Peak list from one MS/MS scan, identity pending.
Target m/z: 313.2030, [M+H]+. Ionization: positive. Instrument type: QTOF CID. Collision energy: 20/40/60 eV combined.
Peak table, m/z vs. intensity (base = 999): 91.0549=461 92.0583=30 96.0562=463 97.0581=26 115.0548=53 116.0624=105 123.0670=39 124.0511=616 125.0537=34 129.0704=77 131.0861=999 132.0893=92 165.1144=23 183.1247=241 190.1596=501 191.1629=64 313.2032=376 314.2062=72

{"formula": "C18H24N4O", "smiles": "CCCN(C(=O)CCc1nnc[nH]1)C1CCc2ccccc2C1", "name": "N-propyl-N-(1,2,3,4-tetrahydronaphthalen-2-yl)-3-(4H-1,2,4-triazol-3-yl)propanamide"}
